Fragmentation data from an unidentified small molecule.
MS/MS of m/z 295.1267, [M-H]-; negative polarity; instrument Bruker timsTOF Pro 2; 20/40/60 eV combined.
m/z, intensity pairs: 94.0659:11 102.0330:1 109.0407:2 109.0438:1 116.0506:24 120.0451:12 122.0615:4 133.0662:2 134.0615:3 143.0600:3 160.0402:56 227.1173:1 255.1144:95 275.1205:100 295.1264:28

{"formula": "C15H18F2N2O2", "rdbe": "7", "groups": "amide; benzene ring; piperidine", "smiles": "CC1CN(C(=O)CNC(=O)c2ccccc2)CCC1(F)F", "name": "N-[2-(4,4-difluoro-3-methylpiperidin-1-yl)-2-oxoethyl]benzamide"}
